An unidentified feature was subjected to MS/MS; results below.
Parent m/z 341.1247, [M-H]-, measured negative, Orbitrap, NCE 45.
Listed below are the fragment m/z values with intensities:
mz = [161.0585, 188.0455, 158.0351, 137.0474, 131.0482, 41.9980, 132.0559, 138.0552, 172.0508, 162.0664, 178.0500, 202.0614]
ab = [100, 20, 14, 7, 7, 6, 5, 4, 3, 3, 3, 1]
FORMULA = C17H18N4O4
SMILES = c1(C)cc(=O)c(OCC(=O)Nc2ccc3nc(CO)[nH]c3c2)cn1C
